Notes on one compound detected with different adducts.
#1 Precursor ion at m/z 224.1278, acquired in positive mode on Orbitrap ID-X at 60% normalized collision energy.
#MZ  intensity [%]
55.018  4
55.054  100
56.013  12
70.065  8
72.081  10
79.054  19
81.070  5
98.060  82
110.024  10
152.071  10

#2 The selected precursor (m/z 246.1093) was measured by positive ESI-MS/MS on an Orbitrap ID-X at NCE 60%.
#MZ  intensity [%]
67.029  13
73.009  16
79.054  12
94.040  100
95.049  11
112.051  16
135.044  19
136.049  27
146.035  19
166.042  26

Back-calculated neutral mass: 223.1205 from 224.1278 as [M+H]+, 223.1201 from 246.1093 as [M+Na]+.
- Which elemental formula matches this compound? C12H17NO3
- Which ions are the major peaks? from the [M+Na]+ precursor, 146.035 C9H6O2+; 136.049 C6H9NaO2+; 112.051 C6H8O2+; 95.049 C6H7O+; 79.054 C6H7+
- Proposed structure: O=C(O)C1CC=CCC1C(=O)N1CCCC1
